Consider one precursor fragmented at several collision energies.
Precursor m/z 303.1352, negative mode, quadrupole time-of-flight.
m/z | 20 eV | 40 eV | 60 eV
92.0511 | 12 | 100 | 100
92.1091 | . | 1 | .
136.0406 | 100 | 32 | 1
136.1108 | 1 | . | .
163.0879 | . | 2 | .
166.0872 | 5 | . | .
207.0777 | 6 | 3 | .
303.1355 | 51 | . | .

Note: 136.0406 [C7H6NO2-] is the top peak at low CE, replaced by 92.0511 [C6H6N-] once the energy is high.
Question: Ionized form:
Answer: [M-H]-
Question: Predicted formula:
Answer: C16H20N2O4
Question: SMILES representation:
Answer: CC(NC(=O)C1CCCC1)C(=O)Nc1ccc(C(=O)O)cc1
